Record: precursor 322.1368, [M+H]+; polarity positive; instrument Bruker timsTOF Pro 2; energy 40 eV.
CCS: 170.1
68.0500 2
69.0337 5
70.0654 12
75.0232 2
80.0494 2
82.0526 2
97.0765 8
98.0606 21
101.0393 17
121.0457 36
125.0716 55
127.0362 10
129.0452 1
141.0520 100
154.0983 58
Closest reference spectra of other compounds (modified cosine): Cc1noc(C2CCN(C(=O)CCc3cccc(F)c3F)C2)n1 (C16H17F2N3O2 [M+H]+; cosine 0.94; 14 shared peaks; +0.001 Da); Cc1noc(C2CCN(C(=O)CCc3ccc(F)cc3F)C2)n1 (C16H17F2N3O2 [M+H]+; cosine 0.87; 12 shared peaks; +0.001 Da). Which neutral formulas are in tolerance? C16H17F2N3O2 (+2.0 ppm), C15H22ClF2NO2 (-3.7 ppm), C10H19F4N3O4 (-5.1 ppm), C22H15N3 (+9.1 ppm); 41 CHNOPSFCl formulas within 10 ppm. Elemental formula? C16H17F2N3O2. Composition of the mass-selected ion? C16H18F2N3O2+. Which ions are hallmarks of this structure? 70.0654 = pyrrolinium (proline/pyrrolidine immonium). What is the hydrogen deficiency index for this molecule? 9. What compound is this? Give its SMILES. c1(F)ccc(F)cc1CCC(=O)N1CCC(c2nc(C)no2)C1.
